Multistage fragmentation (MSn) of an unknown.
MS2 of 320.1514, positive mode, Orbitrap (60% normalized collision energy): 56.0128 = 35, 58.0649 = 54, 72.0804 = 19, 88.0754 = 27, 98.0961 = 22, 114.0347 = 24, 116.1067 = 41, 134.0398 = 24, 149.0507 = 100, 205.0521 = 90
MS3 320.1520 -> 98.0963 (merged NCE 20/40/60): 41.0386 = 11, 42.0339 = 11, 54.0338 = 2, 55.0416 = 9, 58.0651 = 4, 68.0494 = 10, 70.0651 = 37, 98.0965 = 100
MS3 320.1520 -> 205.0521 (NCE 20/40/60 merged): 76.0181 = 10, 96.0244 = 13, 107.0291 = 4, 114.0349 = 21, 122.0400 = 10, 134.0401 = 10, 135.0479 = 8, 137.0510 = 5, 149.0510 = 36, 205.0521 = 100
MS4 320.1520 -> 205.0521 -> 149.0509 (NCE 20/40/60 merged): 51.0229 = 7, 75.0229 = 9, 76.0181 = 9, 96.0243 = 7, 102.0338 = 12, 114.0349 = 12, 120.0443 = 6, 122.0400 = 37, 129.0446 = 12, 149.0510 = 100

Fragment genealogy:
C15H19FN5O2+ -(C9H7FN4O2)-> C6H12N+
C15H19FN5O2+ -(C6H13NO)-> C9H6FN4O+ -(CN2O)-> C8H6FN2+
{"adduct": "[M+H]+", "formula": "C15H18FN5O2", "smiles": "CC1COCCCN1C(=O)Nc1ccn(-c2ncccc2F)n1"}
